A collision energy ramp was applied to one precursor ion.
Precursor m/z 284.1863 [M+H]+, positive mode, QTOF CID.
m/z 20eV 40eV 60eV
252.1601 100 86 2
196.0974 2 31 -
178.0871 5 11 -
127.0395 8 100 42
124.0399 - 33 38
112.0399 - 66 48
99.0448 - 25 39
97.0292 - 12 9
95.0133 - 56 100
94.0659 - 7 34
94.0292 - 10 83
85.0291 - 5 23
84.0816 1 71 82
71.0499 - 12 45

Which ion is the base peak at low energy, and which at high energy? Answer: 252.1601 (C14H22NO3+) and 95.0133 (C5H3O2+), respectively.
FORMULA	C15H25NO4
SMILES	COC(=O)C1CC1C(=O)N1CCC(OCC(C)C)CC1
